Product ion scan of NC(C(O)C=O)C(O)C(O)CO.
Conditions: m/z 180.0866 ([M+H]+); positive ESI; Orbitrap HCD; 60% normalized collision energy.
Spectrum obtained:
42.0337  18 [C2H4N+]
44.0493  100 [C2H6N+]
56.0493  44 [C3H6N+]
60.0441  68 [C2H6NO+]
69.0332  24 [C4H5O+]
70.0649  15 [C4H8N+]
72.0441  68 [C3H6NO+]
84.0441  20 [C4H6NO+]
